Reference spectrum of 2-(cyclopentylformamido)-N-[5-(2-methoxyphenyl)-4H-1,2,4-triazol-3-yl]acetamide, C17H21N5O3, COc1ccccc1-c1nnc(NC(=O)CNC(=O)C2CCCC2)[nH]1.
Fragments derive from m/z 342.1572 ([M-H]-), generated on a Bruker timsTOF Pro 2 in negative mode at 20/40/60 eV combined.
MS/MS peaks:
- large: 174.055,189.079,342.158
- medium: 118.030,152.072,201.042,246.100
Collision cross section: 192.1
